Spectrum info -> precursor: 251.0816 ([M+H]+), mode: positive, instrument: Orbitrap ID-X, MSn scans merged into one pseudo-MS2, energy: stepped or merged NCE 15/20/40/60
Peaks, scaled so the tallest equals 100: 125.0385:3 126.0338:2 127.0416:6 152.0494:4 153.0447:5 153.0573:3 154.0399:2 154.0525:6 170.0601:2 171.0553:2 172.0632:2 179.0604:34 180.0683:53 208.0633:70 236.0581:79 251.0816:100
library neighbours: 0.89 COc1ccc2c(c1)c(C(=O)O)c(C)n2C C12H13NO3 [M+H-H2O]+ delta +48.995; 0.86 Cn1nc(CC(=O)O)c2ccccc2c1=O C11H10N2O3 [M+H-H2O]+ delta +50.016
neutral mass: 250.0742
formula: C15H10N2O2
fragments: 236.0581 C14H8N2O2+, 208.0633 C13H8N2O+
neutral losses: CH3 (a methyl radical) to 236.0581
class: Alkaloids and derivatives / Indolonaphthyridine alkaloids
np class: Alkaloids; Tryptophan alkaloids
smiles: COc1ccc2c3ccnc4ccc(=O)n(c2c1)c43
name: 9-Methoxycanthin-6-one
reported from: Eurycoma longifolia, Simaba orinocensis and 1 more
